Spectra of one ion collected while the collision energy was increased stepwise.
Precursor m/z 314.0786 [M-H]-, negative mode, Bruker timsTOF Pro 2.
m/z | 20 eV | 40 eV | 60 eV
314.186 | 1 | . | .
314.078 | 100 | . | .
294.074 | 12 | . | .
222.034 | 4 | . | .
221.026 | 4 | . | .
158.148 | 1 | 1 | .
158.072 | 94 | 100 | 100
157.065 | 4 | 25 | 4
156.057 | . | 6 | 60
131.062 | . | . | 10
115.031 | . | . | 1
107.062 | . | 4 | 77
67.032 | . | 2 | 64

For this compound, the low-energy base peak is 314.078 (C13H14F2N3O2S-) and the high-energy base peak is 158.072 (C9H8N3-).
fragments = 294.074 C13H13FN3O2S-; 158.072 C9H8N3-; 156.057 C9H6N3-
formula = C13H15F2N3O2S
smiles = CC(F)(F)CCS(=O)(=O)Nc1cccc(-n2ccnc2)c1
name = 3,3-difluoro-N-[3-(1H-imidazol-1-yl)phenyl]butane-1-sulfonamide
